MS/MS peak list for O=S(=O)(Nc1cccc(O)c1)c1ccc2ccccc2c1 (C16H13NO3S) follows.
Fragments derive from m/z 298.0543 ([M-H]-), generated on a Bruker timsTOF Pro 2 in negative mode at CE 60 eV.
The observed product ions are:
strong (>30%): 166.067 143.050 142.066 115.055 108.045 107.037
medium (5-30%): 232.074 231.068 127.055 67.018
weak (<5%): 204.084 91.018
CCS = 179.2
